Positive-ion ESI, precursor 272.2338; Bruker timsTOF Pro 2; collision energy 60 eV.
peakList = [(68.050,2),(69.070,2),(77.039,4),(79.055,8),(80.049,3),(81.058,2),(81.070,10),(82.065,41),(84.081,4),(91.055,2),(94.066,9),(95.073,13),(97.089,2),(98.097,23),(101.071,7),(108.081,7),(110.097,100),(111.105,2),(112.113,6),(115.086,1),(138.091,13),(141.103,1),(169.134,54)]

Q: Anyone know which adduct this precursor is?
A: [M+H]+
Q: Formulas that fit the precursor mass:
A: C14H29N3O2 (+2.0 ppm)
Q: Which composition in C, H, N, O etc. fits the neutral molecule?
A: C14H29N3O2
Q: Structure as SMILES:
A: CCC(O)CN(C)CC1CCN(CC(=O)NC)CC1
